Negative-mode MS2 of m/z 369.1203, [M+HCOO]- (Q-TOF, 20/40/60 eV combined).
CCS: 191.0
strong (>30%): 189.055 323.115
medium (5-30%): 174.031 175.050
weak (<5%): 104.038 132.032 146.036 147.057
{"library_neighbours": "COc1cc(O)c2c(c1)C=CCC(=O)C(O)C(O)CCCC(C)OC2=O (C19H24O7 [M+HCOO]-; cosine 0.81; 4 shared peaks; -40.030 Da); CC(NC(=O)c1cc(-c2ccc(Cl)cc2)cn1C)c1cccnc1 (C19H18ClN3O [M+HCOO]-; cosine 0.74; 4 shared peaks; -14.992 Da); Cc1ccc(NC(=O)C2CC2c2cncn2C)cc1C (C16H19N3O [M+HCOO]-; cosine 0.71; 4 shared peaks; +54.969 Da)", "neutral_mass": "324.1222", "candidate_formulas": "C17H16N4O3 (-0.4 ppm), C14H23ClF2N2S (-5.4 ppm), C17H21FO3S (+7.9 ppm), C15H13FN8 (-8.1 ppm); 50 CHNOPSFCl formulas within 10 ppm", "formula": "C17H16N4O3", "neutral_losses": "CH2O2 (formic acid from the adduct) to 323.115", "smiles": "Cn1cc(C(=O)NCc2ccc(C(N)=O)cc2)c(-c2ccoc2)n1"}
